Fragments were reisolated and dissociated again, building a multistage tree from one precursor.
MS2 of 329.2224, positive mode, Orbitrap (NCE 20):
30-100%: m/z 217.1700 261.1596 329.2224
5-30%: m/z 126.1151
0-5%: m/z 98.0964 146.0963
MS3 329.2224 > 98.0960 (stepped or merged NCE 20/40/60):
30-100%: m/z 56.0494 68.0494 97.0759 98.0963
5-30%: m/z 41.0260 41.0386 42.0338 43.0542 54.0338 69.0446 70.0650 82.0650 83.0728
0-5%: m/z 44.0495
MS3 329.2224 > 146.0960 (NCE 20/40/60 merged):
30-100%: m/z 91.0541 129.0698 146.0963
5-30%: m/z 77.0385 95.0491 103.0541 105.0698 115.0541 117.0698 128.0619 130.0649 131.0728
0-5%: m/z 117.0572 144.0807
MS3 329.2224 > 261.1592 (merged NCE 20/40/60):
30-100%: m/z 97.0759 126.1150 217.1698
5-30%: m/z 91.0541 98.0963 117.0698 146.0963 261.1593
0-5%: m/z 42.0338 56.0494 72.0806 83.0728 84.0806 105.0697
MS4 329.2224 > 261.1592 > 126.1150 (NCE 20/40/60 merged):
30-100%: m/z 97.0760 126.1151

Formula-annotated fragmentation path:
C20H29N2O2+ -(C14H17NO2)-> C6H12N+
C20H29N2O2+ -(C10H17NO2)-> C10H12N+
C20H29N2O2+ -(C5H8)-> C15H21N2O2+ -(C8H7O2)-> C7H14N2+
ADDUCT	[M+H]+
FORMULA	C20H28N2O2
SMILES	O=C(OC1CCCC1)N1CCN(C2CC2)CC1Cc1ccccc1
